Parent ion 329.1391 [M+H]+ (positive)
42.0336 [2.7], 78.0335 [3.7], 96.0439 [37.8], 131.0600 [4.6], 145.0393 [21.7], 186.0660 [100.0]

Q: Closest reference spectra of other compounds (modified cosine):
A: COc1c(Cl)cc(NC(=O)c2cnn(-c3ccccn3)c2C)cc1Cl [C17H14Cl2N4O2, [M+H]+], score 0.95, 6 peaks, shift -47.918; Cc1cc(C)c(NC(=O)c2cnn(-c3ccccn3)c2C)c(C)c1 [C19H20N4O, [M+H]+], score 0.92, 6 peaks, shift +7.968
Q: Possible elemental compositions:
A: C10H14F2N10O (-0.6 ppm), C20H16N4O (-1.8 ppm), C9H18F2N6O5 (+3.5 ppm); 26 CHNOPSFCl formulas within 5 ppm
Q: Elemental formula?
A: C20H16N4O
Q: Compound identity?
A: 5-methyl-N-(2-naphthyl)-1-(2-pyridinyl)-1H-pyrazole-4-carboxamide
Q: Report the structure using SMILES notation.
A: Cc1c(C(=O)Nc2ccc3ccccc3c2)cnn1-c1ccccn1
Q: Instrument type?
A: Orbitrap ID-X
Q: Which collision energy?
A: NCE 60%
